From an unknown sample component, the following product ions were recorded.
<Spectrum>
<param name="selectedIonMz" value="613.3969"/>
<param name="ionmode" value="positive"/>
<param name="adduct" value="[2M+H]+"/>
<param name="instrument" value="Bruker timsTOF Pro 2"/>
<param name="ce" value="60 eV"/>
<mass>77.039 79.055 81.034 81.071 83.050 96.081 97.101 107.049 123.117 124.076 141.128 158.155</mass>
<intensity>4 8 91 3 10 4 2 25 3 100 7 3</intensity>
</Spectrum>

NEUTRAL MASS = 306.1943
PRECURSOR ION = C34H53N4O6+
FRAGMENTS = 124.076 C7H10NO+; 107.049 C7H7O+; 81.034 C5H5O+
FORMULA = C17H26N2O3
RDBE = 6
GROUPS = urea, furan
SMILES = CC(C)(CNC(=O)NC1CC1c1ccco1)C1CCOCC1
NAME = rac-3-[(1R,2R)-2-(furan-2-yl)cyclopropyl]-1-[2-methyl-2-(oxan-4-yl)propyl]urea
